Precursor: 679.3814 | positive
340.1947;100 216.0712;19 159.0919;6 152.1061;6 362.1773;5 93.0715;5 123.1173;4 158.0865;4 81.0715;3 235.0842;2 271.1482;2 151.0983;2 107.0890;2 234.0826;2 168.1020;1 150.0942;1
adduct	[2M+H]+
neutral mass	339.1868
formula	C18H29NO3S
fragments	340.1947 C18H30NO3S+, 152.1061 C9H14NO+, 93.0715 C7H9+
smiles	O=C(C(C1CCC1)C1CCC1)N1CCCC2(CCS(=O)(=O)C2)C1
instrument	Bruker timsTOF Pro 2
collision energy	60 eV
ccs	245.8
